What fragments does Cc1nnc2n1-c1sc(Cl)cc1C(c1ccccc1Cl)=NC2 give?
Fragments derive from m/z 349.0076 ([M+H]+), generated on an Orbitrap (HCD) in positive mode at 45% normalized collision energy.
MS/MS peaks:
big peaks: 314.0388
mid-size peaks: 143.9665,212.0042,243.9980,259.0214,279.0700,285.0249,313.0309,316.0276,349.0072
small peaks: 170.9775,176.0274,269.0589,278.0622,279.9751,294.9861
